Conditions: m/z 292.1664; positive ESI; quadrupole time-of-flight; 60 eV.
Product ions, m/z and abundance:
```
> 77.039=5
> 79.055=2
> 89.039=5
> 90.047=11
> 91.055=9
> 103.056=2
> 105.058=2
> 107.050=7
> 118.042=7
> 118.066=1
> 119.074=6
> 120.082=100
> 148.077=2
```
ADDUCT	[M+H]+
FORMULA	C15H21N3O3
SMILES	CNC(=O)c1ccc(CN2CC(OC)CC2C(N)=O)cc1
NAME	(2S,4S)-4-methoxy-1-{[4-(methylcarbamoyl)phenyl]methyl}pyrrolidine-2-carboxamide
